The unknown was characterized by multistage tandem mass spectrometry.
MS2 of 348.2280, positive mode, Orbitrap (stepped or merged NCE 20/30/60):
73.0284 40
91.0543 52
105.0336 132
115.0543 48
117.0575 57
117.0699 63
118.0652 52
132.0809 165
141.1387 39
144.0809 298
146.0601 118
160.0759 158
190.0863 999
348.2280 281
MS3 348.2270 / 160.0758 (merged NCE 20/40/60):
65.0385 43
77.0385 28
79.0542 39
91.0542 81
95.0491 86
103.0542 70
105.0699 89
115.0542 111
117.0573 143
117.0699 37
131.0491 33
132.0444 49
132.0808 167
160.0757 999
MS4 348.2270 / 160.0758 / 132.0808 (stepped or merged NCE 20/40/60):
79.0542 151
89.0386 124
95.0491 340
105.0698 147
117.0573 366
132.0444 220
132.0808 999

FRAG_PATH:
C19H30N3O3+, minus C9H20N2O2 gives C10H10NO+, minus CO gives C9H10N+
1. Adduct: [M+H]+
2. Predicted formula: C19H29N3O3
3. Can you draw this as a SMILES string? CC(C)(O)CN1CCN(C(=O)c2ccccc2N2CCOCC2)CC1
